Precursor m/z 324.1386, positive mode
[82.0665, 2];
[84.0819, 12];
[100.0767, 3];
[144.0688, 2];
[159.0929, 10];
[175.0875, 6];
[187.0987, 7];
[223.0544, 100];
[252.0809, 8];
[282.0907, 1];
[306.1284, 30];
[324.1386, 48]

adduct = [M+H]+
formula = C15H21N3O3S
precursor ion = C15H22N3O3S+
neutral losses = H2O (water) to 306.1284
smiles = CC(C)n1ncc2cc(S(=O)(=O)N3CCC(O)CC3)ccc21
instrument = Bruker timsTOF Pro 2
collision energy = 20 eV
